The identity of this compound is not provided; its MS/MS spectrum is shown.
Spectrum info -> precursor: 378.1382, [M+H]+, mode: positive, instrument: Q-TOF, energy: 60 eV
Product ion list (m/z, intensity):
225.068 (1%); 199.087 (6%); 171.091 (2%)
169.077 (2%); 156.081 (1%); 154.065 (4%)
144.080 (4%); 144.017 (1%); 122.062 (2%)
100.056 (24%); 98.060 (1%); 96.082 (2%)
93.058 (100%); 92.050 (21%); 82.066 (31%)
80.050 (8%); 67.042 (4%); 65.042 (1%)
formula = C19H21ClFN3O2
name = N-{3-chloro-4-[(pyridin-3-yl)methoxy]phenyl}-2-(3-fluoropiperidin-4-yl)acetamide
smiles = O=C(CC1CCNCC1F)Nc1ccc(OCc2cccnc2)c(Cl)c1
